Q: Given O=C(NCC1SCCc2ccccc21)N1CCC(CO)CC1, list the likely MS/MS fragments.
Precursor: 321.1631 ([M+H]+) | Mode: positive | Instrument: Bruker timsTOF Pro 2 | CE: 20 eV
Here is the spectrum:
99.081[26],
116.108[387],
142.087[604],
163.058[1000],
165.054[51],
206.064[40],
321.164[447]
CCS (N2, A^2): 175.7
